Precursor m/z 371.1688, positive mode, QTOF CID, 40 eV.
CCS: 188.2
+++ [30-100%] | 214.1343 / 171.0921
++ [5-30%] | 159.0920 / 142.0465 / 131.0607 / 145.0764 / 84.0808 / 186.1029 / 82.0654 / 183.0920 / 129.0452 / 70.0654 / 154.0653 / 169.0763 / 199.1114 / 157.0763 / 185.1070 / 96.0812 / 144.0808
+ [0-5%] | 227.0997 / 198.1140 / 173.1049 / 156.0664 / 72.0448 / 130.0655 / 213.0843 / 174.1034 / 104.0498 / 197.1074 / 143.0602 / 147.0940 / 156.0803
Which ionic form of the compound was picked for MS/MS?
[M+H]+
Monoisotopic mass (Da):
370.1605
Candidate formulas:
C15H18N10O2 (+0.3 ppm), C18H25F2N2O2P (-1.7 ppm), C12H22ClF3N8 (+1.9 ppm), C20H20F2N4O (+2.7 ppm); 79 CHNOPSFCl formulas within 10 ppm
What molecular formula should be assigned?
C20H20F2N4O
Assign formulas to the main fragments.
214.1343 C13H16N3+, 186.1029 C11H12N3+, 171.0921 C11H11N2+, 159.0920 C10H11N2+, 145.0764 C9H9N2+, 142.0465 C7H6F2N+, 131.0607 C8H7N2+, 84.0808 C5H10N+
Proposed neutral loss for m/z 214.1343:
C7H5F2NO
Structure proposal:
N#Cc1ccccc1N1CCCN(CC(=O)Nc2ccc(F)c(F)c2)CC1
What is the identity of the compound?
2-[4-(2-cyanophenyl)-1,4-diazepan-1-yl]-N-(3,4-difluorophenyl)acetamide
